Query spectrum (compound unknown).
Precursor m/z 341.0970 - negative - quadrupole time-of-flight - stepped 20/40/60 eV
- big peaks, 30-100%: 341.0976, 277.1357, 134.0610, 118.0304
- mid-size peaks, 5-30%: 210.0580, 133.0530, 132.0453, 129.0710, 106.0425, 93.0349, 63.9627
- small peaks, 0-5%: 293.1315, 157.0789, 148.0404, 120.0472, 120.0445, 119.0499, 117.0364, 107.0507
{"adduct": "[M-H]-", "formula": "C18H18N2O3S", "groups": "sulfonamide; benzene ring", "smiles": "CC1Cc2ccccc2C1NS(=O)(=O)Cc1noc2ccccc12"}
